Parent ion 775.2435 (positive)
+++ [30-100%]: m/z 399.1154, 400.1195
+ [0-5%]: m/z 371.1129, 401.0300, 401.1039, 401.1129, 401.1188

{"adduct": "[2M+Na]+", "formula": "C19H21FN2O3S", "instrument": "Bruker timsTOF Pro 2", "collision_energy": "40 eV", "ccs": "262.5"}
